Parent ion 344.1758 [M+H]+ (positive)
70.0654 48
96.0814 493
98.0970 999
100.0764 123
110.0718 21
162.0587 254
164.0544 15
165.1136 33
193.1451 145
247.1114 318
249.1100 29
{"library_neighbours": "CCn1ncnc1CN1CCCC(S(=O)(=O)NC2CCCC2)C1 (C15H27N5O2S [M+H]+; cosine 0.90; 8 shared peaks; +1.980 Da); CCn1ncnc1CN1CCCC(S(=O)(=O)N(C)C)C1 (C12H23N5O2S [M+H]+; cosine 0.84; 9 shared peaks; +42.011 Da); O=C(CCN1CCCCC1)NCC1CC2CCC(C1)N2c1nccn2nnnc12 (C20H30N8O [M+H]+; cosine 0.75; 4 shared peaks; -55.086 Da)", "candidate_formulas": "C11H26FN5O4S (-1.3 ppm), C14H25N5O3S (+2.1 ppm), C13H29NO7S (+6.0 ppm), C19H25N3OS (-9.6 ppm); 45 CHNOPSFCl formulas within 10 ppm", "formula": "C14H25N5O3S", "smiles": "CCn1ncnc1CN1CCCC(S(=O)(=O)N2CCOCC2)C1", "instrument": "Bruker timsTOF Pro 2", "collision_energy": "40 eV", "ccs": "176.6"}
